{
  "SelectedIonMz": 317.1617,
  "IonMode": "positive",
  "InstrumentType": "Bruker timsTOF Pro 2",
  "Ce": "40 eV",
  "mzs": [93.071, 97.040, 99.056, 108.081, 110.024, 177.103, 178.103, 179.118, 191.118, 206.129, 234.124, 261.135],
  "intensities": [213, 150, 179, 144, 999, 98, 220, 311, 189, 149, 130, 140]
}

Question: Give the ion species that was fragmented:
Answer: [M+H]+
Question: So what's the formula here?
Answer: C16H20N4O3
Question: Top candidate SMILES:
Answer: CCc1nnc(C23CCCC2CN(C(=O)c2nocc2C)C3)o1
Question: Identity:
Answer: 2-[(3aR,6aR)-2-(4-methyl-1,2-oxazole-3-carbonyl)-octahydrocyclopenta[c]pyrrol-3a-yl]-5-ethyl-1,3,4-oxadiazole
